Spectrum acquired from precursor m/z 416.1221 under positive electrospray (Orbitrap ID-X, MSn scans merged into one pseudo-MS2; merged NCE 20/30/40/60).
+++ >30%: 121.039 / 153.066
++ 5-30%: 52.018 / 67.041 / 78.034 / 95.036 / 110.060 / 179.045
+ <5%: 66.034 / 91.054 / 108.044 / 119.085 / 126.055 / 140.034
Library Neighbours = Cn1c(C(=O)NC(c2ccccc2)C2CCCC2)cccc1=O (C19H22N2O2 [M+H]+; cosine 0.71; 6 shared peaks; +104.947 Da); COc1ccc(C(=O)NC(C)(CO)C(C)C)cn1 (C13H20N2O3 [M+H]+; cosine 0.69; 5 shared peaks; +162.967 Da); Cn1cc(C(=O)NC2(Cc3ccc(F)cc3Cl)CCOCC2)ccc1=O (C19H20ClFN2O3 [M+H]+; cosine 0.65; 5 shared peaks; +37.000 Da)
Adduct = [M+H]+
Candidate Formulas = C10H21F4N5O6S (-0.1 ppm), C21H16F3N3O3 (+1.1 ppm), C12H26F4N3O2PS2 (+1.9 ppm), C15H21N5O7S (-3.2 ppm), C12H22ClF4N3O6 (+3.6 ppm); 97 CHNOPSFCl formulas within 5 ppm
Formula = C21H16F3N3O3
Fragments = 153.066 C7H9N2O2+, 121.039 C6H5N2O+, 67.041 C4H5N+
Smiles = COc1ccncc1C(=O)NC(=O)Nc1ccc(-c2ccccc2)c(C(F)(F)F)c1
Name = S1P1 Agonist III
